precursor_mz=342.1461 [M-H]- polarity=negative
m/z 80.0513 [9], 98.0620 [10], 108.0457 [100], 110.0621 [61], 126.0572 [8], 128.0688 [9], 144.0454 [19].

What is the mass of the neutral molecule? 343.1532
Which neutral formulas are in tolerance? C18H21N3O4 (+0.5 ppm), C16H26NO5P (-4.3 ppm), C10H26ClN7O2S (-6.8 ppm); 51 CHNOPSFCl formulas within 10 ppm
What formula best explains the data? C18H21N3O4
Putative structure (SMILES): COc1nc(C(=O)NCC2(C(N)=O)CCOCC2)cc2ccccc12
Instrument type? Bruker timsTOF Pro 2
Which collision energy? 60 eV
Collision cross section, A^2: 184.9
